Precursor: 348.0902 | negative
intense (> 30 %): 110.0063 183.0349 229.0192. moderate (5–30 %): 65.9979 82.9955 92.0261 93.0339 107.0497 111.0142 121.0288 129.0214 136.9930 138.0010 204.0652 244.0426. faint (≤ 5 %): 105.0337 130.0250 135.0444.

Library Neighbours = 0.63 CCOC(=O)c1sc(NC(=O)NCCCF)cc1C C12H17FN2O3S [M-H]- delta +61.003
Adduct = [M-H]-
Neutral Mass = 349.0984
Formula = C17H19NO5S
Precursor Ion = C17H18NO5S-
Fragments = 244.0426 C13H10NO2S-; 138.0010 C6H4NOS-; 136.9930 C6H3NOS-; 121.0288 C7H5O2-; 111.0142 C5H5NS-; 110.0063 C5H4NS-; 93.0339 C6H5O-; 92.0261 C6H4O-
Smiles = c1(OC)cccc(OC)c1C(=O)Nc1cc(C)c(C(=O)OCC)s1
Instrument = Orbitrap ID-X
Collision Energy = NCE 60%
